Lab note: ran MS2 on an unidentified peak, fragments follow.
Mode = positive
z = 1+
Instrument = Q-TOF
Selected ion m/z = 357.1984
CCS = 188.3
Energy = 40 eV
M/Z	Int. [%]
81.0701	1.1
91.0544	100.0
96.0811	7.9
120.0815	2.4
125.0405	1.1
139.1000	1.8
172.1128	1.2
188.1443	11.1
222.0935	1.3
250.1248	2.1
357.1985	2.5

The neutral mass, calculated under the [M+H]+ assumption, is 357.1984 - 1.0073 = 356.1911 Da.
Elemental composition C21H25FN2O2 (+3.1 ppm, RDBE 10), picked from 47 formulas within 10 ppm.
Peak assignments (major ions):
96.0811 C6H10N+, loss of C15H16FNO2
91.0544 C7H7+, loss of C14H19FN2O2; benzyl/tropylium
Portions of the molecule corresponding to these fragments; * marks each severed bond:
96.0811 *C1CCN(*)C(C)C1
91.0544 *Cc1ccccc1
The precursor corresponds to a C21H25FN2O2 species with structure C(Oc1ccc(F)cc1)C(=O)NC1CCN(Cc2ccccc2)C(C)C1.
